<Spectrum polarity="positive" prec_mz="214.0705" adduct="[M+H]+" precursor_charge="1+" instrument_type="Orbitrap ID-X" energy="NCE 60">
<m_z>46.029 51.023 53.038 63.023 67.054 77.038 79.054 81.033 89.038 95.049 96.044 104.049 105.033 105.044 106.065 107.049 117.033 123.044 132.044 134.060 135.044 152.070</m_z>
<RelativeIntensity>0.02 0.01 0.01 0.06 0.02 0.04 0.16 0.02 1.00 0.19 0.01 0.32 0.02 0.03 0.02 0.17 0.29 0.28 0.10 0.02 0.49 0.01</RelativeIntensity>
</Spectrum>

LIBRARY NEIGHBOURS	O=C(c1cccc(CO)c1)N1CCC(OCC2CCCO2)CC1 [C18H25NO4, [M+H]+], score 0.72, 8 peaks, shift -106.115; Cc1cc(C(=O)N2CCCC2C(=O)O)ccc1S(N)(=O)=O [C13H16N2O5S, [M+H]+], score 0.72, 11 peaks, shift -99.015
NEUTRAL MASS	213.0637
FORMULA	C9H11NO5
PRECURSOR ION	C9H12NO5+
FRAGMENTS	135.044 C8H7O2+; 123.044 C7H7O2+; 117.033 C8H5O+; 107.049 C7H7O+; 104.049 C7H6N+; 95.049 C6H7O+; 89.038 C7H5+; 79.054 C6H7+
DIAGNOSTIC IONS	77.038 = phenyl
CLASS	Organic acids and derivatives > Carboxylic acids and derivatives > Amino acids, peptides, and analogues
GROUPS	carboxylic acid, phenol, alcohol, primary amine, benzene ring
SMILES	NC(C(=O)O)C(O)c1ccc(O)c(O)c1
NAME	droxidopa
